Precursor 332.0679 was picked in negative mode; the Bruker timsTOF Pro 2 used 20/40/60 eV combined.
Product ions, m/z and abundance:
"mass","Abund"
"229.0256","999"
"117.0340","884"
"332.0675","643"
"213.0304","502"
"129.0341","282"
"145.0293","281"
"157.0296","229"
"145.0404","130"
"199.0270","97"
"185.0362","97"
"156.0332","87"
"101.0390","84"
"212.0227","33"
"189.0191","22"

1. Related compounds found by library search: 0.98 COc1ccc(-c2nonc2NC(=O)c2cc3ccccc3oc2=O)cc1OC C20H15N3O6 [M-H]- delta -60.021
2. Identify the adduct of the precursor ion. [M-H]-
3. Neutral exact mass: 333.0750
4. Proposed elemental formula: C18H11N3O4
5. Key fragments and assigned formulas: 157.0296 C10H5O2-, 145.0404 C8H5N2O-, 145.0293 C9H5O2-, 129.0341 C9H5O-, 117.0340 C8H5O-
6. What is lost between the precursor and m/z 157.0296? C8H5N3O2
7. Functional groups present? amide, benzene ring
8. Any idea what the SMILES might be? c1ccccc1-c1nonc1NC(=O)c1cc2ccccc2oc1=O
